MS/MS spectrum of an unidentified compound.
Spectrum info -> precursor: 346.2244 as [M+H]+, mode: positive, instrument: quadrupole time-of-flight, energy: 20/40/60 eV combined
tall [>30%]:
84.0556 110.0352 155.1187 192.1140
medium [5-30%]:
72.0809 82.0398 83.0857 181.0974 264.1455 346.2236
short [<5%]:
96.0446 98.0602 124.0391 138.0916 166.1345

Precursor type [M+H]+; M(neutral) = 346.2244 - 1.0073 = 345.2171 Da.
A 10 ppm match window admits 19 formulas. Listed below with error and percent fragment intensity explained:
C15H28FN5O3 -1.4 ppm, 98%
C18H27N5O2 +1.9 ppm, 100%
C16H32N3O3P -2.9 ppm, 100%
C13H28ClN9 +4.4 ppm, 87%
Tied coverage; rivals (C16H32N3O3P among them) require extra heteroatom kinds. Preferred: C18H27N5O2, +1.9 ppm, RDBE 8.
What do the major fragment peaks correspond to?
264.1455 C12H18N5O2+, loss of C6H10
192.1140 C10H14N3O+, loss of C8H14N2O
181.0974 C9H13N2O2+, loss of C9H15N3
155.1187 C8H15N2O+, loss of C10H13N3O
110.0352 C4H4N3O+, loss of C14H24N2O
84.0556 C3H6N3+, loss of C15H22N2O2
83.0857 C6H11+, loss of C12H17N5O2
82.0398 C3H4N3+, loss of C15H24N2O2
72.0809 C4H10N+, loss of C14H18N4O2
The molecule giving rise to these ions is O=C(NCC1CC(=O)N(C2CC2)C1)Nc1ccnn1C1CCCCC1 (C18H27N5O2).
